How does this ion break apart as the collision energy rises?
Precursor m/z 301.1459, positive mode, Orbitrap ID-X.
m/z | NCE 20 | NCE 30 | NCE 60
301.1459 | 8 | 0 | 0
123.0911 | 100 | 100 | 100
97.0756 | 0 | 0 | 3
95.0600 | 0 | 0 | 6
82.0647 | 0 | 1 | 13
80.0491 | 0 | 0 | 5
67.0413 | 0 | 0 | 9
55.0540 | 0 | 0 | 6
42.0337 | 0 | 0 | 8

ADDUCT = [M+H]+
FORMULA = C16H17FN4O
SMILES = Cc1cc(C)n(C(C)c2nc(-c3ccc(F)c(C)c3)no2)n1
